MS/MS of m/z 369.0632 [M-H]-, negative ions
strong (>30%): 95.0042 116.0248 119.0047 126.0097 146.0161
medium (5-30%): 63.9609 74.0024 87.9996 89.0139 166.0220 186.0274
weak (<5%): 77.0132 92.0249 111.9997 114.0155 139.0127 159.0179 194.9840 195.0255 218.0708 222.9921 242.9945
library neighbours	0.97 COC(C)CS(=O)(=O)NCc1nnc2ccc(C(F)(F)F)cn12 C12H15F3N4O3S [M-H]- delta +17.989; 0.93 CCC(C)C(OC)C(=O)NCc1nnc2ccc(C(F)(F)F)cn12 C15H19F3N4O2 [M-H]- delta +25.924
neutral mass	370.0711
formula	C15H13F3N4O2S
groups	sulfonamide, benzene ring, pyridine, trifluoromethyl
smiles	O=S(=O)(Cc1ccccc1)NCc1nnc2ccc(C(F)(F)F)cn12
name	1-phenyl-N-{[6-(trifluoromethyl)-[1,2,4]triazolo[4,3-a]pyridin-3-yl]methyl}methanesulfonamide
instrument	Bruker timsTOF Pro 2
collision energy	60 eV
ccs	174.1
